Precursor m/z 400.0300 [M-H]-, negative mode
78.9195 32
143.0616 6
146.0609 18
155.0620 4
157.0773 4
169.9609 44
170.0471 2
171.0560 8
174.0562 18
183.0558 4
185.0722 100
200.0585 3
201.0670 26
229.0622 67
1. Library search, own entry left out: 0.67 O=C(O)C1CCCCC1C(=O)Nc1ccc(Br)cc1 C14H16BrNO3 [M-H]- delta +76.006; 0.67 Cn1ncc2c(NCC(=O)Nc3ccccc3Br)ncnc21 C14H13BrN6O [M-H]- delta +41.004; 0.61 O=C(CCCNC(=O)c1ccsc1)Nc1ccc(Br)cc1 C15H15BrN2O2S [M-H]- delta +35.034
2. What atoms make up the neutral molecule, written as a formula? C18H16BrN3O3
3. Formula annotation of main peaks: 229.0622 C12H9N2O3-, 201.0670 C11H9N2O2-, 185.0722 C11H9N2O-, 174.0562 C10H8NO2-, 171.0560 C10H7N2O-, 169.9609 C6H5BrN-, 146.0609 C9H8NO-, 78.9195 Br-
4. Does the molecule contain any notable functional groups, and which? amide, lactam, benzene ring, aryl bromide
5. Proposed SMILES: O=C(CNC(=O)c1ccc2c(c1)CCC(=O)N2)Nc1ccc(Br)cc1
6. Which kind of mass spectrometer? Bruker timsTOF Pro 2
7. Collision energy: 40 eV
8. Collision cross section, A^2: 194.9
